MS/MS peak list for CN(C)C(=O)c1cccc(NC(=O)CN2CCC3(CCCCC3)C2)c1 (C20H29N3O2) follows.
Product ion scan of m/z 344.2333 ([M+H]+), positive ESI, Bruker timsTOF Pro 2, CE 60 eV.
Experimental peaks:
{65.039, 2} C5H5+; {67.055, 30} C5H7+; {70.065, 5} C4H8N+; {77.039, 2} C6H5+; {79.055, 11} C6H7+; {81.070, 35} C6H9+; {84.081, 4} C5H10N+; {95.086, 5} C7H11+; {107.085, 2} C8H11+; {109.102, 44} C8H13+; {150.128, 2} C10H16N+; {152.144, 100} C10H18N+
CCS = 189.4
